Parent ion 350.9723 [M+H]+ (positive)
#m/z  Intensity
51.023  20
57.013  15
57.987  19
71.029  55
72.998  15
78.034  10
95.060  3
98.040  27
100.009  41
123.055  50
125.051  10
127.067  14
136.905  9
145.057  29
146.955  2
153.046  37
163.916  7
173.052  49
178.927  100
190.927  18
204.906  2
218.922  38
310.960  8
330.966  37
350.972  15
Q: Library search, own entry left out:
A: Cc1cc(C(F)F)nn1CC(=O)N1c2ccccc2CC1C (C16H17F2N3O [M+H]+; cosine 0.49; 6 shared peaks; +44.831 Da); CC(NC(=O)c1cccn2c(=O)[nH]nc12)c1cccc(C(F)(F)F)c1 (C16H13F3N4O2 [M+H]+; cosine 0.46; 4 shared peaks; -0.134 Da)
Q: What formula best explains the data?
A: C10H9BrF2N4OS
Q: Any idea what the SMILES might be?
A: Cc1cc(C(F)F)nn1CC(=O)Nc1ncc(Br)s1
Q: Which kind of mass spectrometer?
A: Orbitrap ID-X, MSn scans merged into one pseudo-MS2
Q: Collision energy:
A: merged NCE 20/30/40/60
